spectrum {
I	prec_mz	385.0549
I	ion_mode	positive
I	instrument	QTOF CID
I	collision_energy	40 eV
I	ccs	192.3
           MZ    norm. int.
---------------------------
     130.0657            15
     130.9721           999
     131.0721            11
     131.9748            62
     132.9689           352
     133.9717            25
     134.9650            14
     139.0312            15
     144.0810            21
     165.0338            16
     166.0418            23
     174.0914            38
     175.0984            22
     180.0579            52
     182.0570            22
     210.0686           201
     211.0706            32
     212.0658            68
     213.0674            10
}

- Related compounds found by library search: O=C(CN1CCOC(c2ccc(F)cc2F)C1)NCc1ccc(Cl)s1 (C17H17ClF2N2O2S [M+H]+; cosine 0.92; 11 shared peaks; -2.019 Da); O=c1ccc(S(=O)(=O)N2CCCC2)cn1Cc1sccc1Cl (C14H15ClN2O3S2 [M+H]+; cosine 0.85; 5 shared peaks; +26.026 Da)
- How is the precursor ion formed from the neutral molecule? [M+H]+
- Possible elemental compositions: C17H15Cl2F5 (+1.4 ppm), C17H18Cl2N2O2S (+2.7 ppm), C14H11F6N2O2P (+3.6 ppm), C20H14ClFN2OS (-6.0 ppm); 214 CHNOPSFCl formulas within 10 ppm
- Which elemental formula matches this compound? C17H18Cl2N2O2S
- What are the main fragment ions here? 210.0686 C11H13ClNO+, 180.0579 C10H11ClN+, 174.0914 C11H12NO+, 130.9721 C5H4ClS+
- Predicted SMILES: O=C(CN1CCOC(c2ccccc2Cl)C1)NCc1ccc(Cl)s1
